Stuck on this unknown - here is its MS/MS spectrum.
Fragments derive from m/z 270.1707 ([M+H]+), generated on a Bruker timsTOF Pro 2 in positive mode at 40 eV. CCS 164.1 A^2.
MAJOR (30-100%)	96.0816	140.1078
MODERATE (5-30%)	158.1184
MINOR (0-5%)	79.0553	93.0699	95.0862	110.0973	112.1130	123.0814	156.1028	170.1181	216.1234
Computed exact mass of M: 269.1627. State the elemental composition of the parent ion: C14H24NO4+. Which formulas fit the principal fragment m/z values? 158.1184 C8H16NO2+, 140.1078 C8H14NO+, 123.0814 C8H11O+, 112.1130 C7H14N+, 96.0816 C6H10N+. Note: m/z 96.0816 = C6H10N+. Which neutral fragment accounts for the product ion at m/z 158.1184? C6H8O2. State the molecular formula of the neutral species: C14H23NO4. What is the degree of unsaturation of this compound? 4. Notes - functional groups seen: carboxylic acid; amide. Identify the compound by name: 2-{1-[2-(cyclopropylmethoxy)acetyl]azepan-4-yl}acetic acid. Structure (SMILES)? C(OCC1CC1)C(=O)N1CCCC(CC(=O)O)CC1.
